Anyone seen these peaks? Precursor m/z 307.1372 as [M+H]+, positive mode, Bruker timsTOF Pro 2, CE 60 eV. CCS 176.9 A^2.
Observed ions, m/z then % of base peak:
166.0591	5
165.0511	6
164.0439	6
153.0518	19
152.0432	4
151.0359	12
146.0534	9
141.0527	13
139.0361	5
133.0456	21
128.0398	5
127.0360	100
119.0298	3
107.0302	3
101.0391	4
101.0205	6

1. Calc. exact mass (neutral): 306.1292
2. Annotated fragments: 153.0518 C9H7F2+; 141.0527 C8H7F2+; 127.0360 C7H5F2+
3. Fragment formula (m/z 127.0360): C7H5F2+
4. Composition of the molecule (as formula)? C15H16F2N4O
5. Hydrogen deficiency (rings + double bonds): 9
6. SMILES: O=C(Nc1cn[nH]c1)N1CCC(c2ccc(F)c(F)c2)CC1
